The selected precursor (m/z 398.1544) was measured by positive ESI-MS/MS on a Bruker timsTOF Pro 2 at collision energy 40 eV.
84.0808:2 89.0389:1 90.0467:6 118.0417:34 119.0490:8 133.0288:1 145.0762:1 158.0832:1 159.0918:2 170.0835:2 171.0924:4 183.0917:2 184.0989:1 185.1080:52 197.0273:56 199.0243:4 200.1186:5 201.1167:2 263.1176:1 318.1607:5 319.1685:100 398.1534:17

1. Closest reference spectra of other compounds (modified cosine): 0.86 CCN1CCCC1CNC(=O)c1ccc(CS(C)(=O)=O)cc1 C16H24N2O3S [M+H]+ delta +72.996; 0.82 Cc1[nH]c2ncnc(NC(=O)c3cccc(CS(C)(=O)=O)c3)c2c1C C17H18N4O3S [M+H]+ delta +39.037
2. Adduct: [M+H]+
3. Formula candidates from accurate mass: C21H23N3O3S (+2.8 ppm), C16H29FNO5PS (-4.2 ppm), C23H21F2NO3 (-4.6 ppm); 120 CHNOPSFCl formulas within 10 ppm
4. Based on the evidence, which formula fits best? C21H23N3O3S
5. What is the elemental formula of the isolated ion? C21H24N3O3S+
6. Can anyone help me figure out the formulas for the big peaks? 319.1685 C20H21N3O+; 197.0273 C9H9O3S+; 185.1080 C12H13N2+
7. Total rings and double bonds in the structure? 12
8. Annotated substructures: amide; sulfone; benzene ring; piperidine; imidazole
9. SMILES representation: CS(=O)(=O)Cc1cccc(C(=O)N2CCCC(c3nc4ccccc4[nH]3)C2)c1
